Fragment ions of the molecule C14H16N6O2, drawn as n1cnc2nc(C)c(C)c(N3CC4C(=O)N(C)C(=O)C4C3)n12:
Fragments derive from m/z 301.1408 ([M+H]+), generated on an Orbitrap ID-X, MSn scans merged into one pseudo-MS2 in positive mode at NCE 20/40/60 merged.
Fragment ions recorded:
mz:
68.0494 81.0446 93.0446 109.0508 122.0712 134.0711 149.0820 157.0760 160.0616 162.1027 174.1026 176.0931 301.1409
relative abundance:
2 5 3 8 3 3 6 2 8 2 9 45 100
